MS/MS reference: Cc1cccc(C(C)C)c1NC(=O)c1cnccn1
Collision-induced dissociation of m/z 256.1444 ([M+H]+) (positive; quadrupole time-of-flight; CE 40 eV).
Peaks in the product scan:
strong (>30%): 79.029 91.055 196.088
medium (5-30%): 107.024 117.058 134.097 158.097 169.077 195.079
weak (<5%): 105.070 115.055 142.066 168.069
